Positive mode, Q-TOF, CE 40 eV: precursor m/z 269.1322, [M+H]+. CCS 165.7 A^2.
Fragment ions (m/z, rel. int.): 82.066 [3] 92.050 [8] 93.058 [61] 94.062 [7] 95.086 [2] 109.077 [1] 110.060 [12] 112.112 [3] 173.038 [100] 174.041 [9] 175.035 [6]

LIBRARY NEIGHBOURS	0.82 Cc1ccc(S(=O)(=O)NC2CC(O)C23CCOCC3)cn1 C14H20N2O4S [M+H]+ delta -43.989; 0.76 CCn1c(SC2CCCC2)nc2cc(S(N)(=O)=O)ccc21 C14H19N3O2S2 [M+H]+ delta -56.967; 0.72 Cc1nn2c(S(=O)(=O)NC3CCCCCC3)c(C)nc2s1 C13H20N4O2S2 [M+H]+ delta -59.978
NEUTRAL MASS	268.1245
FORMULA	C13H20N2O2S
PRECURSOR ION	C13H21N2O2S+
SMILES	CCC1CCCC1NS(=O)(=O)c1ccc(C)nc1
